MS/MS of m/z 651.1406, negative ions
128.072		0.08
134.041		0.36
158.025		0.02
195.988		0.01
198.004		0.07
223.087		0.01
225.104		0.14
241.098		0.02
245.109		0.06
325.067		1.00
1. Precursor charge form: [2M-H]-
2. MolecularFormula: C14H15FN2O4S
3. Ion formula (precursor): C28H29F2N4O8S2-
4. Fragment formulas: 134.041 C8H5FN-; 128.072 C6H10NO2-
5. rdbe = 8
6. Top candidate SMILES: CC1CCC(C(=O)O)N1S(=O)(=O)Cc1cc(C#N)ccc1F
7. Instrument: Bruker timsTOF Pro 2
8. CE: stepped 20/40/60 eV
9. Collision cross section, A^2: 235.6
